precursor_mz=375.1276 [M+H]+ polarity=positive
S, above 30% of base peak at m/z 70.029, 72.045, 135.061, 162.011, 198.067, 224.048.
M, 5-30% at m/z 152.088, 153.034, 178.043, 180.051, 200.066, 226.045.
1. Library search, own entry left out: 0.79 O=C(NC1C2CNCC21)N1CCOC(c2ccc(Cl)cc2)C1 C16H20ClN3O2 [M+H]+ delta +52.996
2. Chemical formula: C20H20ClFN2O2
3. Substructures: urea; benzene ring; morpholine; aryl fluoride; aryl chloride
4. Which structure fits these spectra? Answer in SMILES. O=C(NC1CC1c1cccc(F)c1)N1CCOC(c2ccc(Cl)cc2)C1
5. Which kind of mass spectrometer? Bruker timsTOF Pro 2
6. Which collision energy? 40 eV
7. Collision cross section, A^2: 195.9
